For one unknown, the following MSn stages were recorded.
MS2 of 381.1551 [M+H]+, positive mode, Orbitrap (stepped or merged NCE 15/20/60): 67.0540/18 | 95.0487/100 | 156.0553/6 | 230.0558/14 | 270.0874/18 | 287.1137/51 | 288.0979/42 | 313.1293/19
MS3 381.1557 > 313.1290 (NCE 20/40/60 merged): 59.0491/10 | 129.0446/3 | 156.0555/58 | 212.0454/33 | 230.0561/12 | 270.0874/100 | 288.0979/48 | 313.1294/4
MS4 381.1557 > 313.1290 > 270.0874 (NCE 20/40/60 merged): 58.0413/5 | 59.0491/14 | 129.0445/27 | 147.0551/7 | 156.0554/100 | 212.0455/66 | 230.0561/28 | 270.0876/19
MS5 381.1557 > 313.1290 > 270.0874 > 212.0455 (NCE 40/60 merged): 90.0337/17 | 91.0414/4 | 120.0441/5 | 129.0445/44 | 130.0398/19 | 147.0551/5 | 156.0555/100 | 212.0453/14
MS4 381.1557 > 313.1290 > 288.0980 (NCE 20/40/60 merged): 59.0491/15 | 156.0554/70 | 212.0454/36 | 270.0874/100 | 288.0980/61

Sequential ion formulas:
C20H21N4O4+ -(C4H4O)-> C16H17N4O3+ -(C2H5N)-> C14H12N3O3+ -(C3H6O)-> C11H6N3O2+
Top-ranked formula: C20H20N4O4. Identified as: N-[1-(FURAN-2-YL)ETHYL]-5-(2-METHOXYETHYL)-4-OXO-4H,5H-PYRAZOLO[1,5-A]QUINOXALINE-2-CARBOXAMIDE. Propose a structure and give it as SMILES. COCCn1c(=O)c2cc(C(=O)NC(C)c3ccco3)nn2c2ccccc21.
